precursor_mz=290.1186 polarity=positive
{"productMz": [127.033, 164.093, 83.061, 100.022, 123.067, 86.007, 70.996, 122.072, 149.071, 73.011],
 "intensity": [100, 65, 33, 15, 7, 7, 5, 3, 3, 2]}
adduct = [M+H]+
formula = C12H15N7S
fragments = 164.093 C7H10N5+, 127.033 C5H7N2S+, 100.022 C4H6NS+, 86.007 C3H4NS+
rdbe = 9
smiles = C(C)c1cc(NCc2csc(NC)n2)n2ncnc2n1
instrument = Bruker timsTOF Pro 2
collision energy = 40 eV
ccs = 169.1
